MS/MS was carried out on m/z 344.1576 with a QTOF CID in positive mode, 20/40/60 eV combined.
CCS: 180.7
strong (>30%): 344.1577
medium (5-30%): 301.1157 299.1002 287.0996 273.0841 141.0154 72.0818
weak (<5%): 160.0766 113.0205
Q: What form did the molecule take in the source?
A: [M+H]+
Q: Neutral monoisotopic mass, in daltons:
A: 343.1496
Q: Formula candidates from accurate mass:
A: C21H23ClFN (+0.1 ppm), C16H20F3N3O2 (-1.3 ppm), C19H19F2N3O (+2.1 ppm); 49 CHNOPSFCl formulas within 10 ppm
Q: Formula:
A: C19H19F2N3O
Q: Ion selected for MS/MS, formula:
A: C19H20F2N3O+
Q: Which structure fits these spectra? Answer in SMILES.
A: CN(C)CCn1ccc2cc(NC(=O)c3c(F)cccc3F)ccc21
